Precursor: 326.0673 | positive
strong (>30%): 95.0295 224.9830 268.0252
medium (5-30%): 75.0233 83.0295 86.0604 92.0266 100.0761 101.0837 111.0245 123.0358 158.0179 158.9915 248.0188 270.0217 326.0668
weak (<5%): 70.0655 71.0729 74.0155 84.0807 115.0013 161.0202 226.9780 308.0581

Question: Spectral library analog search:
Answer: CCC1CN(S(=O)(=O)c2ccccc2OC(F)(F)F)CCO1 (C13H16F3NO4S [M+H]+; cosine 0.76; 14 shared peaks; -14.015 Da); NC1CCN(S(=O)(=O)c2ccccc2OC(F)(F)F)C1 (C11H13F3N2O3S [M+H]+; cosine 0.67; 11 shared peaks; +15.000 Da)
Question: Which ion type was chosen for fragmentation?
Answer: [M+H]+
Question: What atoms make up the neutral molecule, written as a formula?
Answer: C12H14F3NO4S
Question: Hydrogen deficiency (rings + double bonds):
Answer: 5
Question: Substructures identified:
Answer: sulfonamide; benzene ring; morpholine; trifluoromethyl
Question: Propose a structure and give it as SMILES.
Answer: FC(F)(F)Oc1ccccc1S(=O)(=O)N1CCOCC1C
Question: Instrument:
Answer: Bruker timsTOF Pro 2
Question: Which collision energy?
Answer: stepped 20/40/60 eV
Question: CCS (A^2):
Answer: 154.6
